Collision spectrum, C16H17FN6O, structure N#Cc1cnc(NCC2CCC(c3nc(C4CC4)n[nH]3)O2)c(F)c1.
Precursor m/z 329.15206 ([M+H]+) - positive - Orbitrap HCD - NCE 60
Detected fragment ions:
(150.04620,100) (C7H5FN3+)
(176.06200,95) (C9H7FN3+)
(68.04941,66) (C4H6N+)
(148.08689,59) (C8H10N3+)
(174.10271,49) (C10H12N3+)
(80.04940,37) (C5H6N+)
(81.04463,32)
(139.03024,31)
(162.04629,31) (C8H5FN3+)
(92.04943,22)
(138.06625,22) (C6H8N3O+)
(110.07118,21) (C5H8N3+)
(65.03855,21) (C5H5+)
(107.06037,19) (C6H7N2+)
(162.10266,19) (C9H12N3+)
(56.04946,17) (C3H6N+)
